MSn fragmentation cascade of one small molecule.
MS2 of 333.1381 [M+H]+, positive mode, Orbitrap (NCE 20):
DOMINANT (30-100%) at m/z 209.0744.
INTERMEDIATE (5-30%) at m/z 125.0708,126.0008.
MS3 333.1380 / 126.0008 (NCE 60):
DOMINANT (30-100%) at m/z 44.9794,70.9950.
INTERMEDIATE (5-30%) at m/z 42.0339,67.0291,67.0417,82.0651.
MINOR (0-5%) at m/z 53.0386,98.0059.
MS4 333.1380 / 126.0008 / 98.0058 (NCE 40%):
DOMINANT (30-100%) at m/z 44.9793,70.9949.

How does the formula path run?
C16H21N4O2S+, minus C11H17N3O gives C5H4NOS+, minus CO gives C4H4NS+
formula	C16H20N4O2S
smiles	Cc1ncsc1C(=O)N1CCCC(Oc2nc(C)cc(C)n2)C1
